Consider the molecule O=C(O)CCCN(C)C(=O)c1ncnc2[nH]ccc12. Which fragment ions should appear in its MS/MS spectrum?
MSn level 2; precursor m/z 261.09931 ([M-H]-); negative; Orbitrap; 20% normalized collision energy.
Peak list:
118.04062 11
175.06192 56
217.10887 11
243.08806 4
261.09857 100
